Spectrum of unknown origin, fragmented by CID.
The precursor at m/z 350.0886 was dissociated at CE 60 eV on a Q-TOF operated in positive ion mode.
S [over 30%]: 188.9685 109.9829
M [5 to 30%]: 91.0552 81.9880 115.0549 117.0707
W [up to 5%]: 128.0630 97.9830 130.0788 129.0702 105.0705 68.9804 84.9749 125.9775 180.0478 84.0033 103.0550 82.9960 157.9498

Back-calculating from [M+H]+, 350.0886 - 1.0073 yields a neutral mass of 349.0813 Da.
Within 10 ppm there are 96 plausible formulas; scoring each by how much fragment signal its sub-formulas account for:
C14H20FNO4S2 -1.3 ppm, 100%
C17H19NO3S2 +2.0 ppm, 100%
C12H14F3N5O2S -2.0 ppm, 100%
C13H18F2N3O2PS -3.5 ppm, 100%
Rather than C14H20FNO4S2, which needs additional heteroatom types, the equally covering C17H19NO3S2 is selected (+2.0 ppm, RDBE 9).
Formulas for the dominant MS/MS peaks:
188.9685 C6H5O3S2+, loss of C11H15N
128.0630 C10H8+, loss of C7H12NO3S2
117.0707 C9H9+, loss of C8H11NO3S2
115.0549 C9H7+, loss of C8H13NO3S2
109.9829 C5H2OS+, loss of C12H18NO2S
91.0552 C7H7+, loss of C10H13NO3S2; benzyl/tropylium
81.9880 C4H2S+, loss of C13H18NO3S
Assign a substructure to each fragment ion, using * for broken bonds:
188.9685 *C(=O)c1csc(S(C)(=O)=O)c1
109.9829 *C(=O)c1csc(*)c1
91.0552 *Cc1ccccc1
81.9880 *c1csc(*)c1
Confirmed: c1cccc(CC2CCN(C(=O)c3csc(S(C)(=O)=O)c3)C2)c1 (C17H19NO3S2).
